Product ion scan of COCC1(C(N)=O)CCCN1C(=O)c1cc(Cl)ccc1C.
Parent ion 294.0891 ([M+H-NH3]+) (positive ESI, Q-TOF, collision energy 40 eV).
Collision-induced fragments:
s, 30-100%: 125.0157	153.0101 | m, 5-30%: 98.9995 | w, 0-5%: 121.0630	124.0745
